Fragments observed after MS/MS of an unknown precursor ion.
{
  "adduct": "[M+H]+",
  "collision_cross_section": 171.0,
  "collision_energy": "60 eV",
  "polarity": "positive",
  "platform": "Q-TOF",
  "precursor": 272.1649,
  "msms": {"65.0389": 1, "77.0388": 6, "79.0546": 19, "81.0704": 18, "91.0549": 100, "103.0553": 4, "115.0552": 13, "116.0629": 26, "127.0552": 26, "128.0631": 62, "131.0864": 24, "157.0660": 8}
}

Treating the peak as [M+H]+ leaves a neutral of 272.1649 - 1.0073 = 271.1576 Da.
The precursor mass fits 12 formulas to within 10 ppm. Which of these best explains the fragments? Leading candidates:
C10H21N7S -1.1 ppm, 64%
C17H21NO2 +1.5 ppm, 100%
C10H18FN7O +7.1 ppm, 87%
Formula C17H21NO2 matches the most product ion signal (+1.5 ppm, 8 rings plus double bonds).
Assign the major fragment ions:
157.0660 C11H9O+, loss of C6H13NO
131.0864 C10H11+, loss of C7H11NO2
128.0631 C10H8+, loss of C7H14NO2
127.0552 C10H7+, loss of C7H15NO2
116.0629 C9H8+, loss of C8H14NO2
115.0552 C9H7+, loss of C8H15NO2
91.0549 C7H7+, loss of C10H15NO2; benzyl/tropylium
81.0704 C6H9+, loss of C11H13NO2
79.0546 C6H7+, loss of C11H15NO2
Q: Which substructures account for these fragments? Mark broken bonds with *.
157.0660 *C(=O)c1ccc2c(c1)CCC=C2
131.0864 *c1ccc2c(c1)CCC=C2
128.0631 *c1ccc2c(c1)CCC=C2
127.0552 *c1ccc2c(c1)CCC=C2
Confirmed: O=C(NC1CCC(O)CC1)c1ccc2c(c1)CCC=C2 (C17H21NO2).
